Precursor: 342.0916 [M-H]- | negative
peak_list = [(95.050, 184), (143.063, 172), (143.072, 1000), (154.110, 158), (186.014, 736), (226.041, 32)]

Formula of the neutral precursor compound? C16H19ClFNO4
Looking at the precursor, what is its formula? C16H18ClFNO4-
Product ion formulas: 186.014 C8H6ClFNO-; 143.072 C7H11O3-; 95.050 C6H7O-
Structure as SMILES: Cc1cc(C(=O)NCC(C(=O)O)C2CCOCC2)c(Cl)cc1F
Which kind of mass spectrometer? Bruker timsTOF Pro 2
CE: 40 eV
CCS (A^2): 181.3
